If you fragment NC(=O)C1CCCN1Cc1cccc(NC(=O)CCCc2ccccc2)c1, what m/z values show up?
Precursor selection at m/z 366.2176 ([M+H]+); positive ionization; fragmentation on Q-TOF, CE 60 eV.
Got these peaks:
77.040:11[C6H5+] 79.055:9[C6H7+] 91.055:68[C7H7+] 106.066:100[C7H8N+] 108.081:8[C7H10N+] 115.055:22[C9H7+] 116.062:18[C9H8+] 117.071:53[C9H9+] 129.071:15[C10H9+] 131.086:83[C10H11+] 133.053:15[C8H7NO+] 152.063:13 159.081:35[C11H11O+] 165.070:13 181.089:7 182.096:7
